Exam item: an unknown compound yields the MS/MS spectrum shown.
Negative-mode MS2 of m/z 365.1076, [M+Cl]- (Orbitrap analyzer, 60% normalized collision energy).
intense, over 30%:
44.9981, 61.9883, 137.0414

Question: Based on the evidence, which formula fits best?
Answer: C18H19FN2O3
Question: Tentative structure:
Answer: O=C(NCC(CO)Cc1cccnc1)C1Cc2cc(F)ccc2O1
